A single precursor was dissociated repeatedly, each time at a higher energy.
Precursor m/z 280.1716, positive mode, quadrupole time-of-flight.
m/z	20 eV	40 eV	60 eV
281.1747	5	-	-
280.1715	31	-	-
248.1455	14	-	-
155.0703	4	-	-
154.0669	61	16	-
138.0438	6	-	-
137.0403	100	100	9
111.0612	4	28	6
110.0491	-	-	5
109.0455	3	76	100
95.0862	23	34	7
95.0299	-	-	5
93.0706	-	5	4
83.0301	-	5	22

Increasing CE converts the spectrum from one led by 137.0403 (C8H6FO+) to one led by 109.0455 (C7H6F+).
Q: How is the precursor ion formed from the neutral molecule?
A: [M+H]+
Q: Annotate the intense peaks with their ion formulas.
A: 248.1455 C15H19FNO+, 154.0669 C8H9FNO+, 137.0403 C8H6FO+, 111.0612 C7H8F+, 109.0455 C7H6F+, 95.0862 C7H11+
Q: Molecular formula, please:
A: C16H22FNO2
Q: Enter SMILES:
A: COCC1CCC(NC(=O)c2cc(F)ccc2C)CC1
Q: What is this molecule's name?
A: 5-fluoro-N-[4-(methoxymethyl)cyclohexyl]-2-methylbenzamide
